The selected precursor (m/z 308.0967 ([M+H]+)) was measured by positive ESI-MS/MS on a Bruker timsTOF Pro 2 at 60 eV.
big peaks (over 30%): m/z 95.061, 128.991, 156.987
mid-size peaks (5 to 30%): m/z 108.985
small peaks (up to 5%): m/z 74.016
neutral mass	307.0888
precursor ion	C15H16ClFN3O+
fragments	128.991 C6H3ClF+
formula	C15H15ClFN3O
rdbe	9
groups	amide; benzene ring; imidazole; aryl fluoride; aryl chloride
smiles	Cn1ccnc1CN(C(=O)c1ccc(Cl)cc1F)C1CC1
